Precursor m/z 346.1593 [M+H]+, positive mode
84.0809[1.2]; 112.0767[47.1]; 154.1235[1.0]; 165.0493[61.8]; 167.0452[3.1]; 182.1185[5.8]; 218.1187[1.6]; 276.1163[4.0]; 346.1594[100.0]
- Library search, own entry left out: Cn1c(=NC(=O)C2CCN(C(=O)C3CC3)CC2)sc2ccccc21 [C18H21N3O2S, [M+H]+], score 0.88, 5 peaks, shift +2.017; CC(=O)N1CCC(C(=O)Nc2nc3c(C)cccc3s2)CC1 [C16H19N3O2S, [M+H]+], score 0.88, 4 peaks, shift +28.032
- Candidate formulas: C15H21F6NO (-2.1 ppm), C18H23N3O2S (+2.7 ppm), C17H22F3NO3 (-9.1 ppm); 59 CHNOPSFCl formulas within 10 ppm
- State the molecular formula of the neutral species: C18H23N3O2S
- Give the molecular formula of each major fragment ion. 182.1185 C10H16NO2+; 165.0493 C8H9N2S+; 112.0767 C6H10NO+
- Functional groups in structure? amide; benzene ring; piperidine; thiazole
- Translate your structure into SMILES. CCCC(=O)N1CCC(C(=O)N=c2sc3ccccc3n2C)CC1
- Instrument: Bruker timsTOF Pro 2
- Energy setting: 20 eV
- CCS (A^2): 173.9
